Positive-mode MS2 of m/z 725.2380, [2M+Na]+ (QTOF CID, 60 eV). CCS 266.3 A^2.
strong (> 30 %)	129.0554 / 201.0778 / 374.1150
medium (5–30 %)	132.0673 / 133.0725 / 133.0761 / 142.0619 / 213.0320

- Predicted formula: C16H21N3O4S
- Main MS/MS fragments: 142.0619 C8H9NNa+
- DBE: 8
- Structure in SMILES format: Cc1ccc(N(CCC(=O)O)S(=O)(=O)c2cn(C(C)C)cn2)cc1
